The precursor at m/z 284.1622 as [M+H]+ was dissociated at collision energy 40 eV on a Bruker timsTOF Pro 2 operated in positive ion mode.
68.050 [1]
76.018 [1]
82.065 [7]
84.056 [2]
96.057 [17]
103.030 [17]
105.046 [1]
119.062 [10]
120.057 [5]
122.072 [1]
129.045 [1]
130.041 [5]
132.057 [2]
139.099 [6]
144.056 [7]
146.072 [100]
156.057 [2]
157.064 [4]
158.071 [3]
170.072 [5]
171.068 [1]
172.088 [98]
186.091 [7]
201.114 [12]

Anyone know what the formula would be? C14H17N7
Hydrogen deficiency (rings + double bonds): 10
Propose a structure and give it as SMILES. Cc1nc(CN2CCN(c3ccc(C#N)cn3)CC2)n[nH]1
